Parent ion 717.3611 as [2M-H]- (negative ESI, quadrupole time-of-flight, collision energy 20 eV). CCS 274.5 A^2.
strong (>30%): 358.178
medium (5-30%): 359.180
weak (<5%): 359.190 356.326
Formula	C19H25N3O4
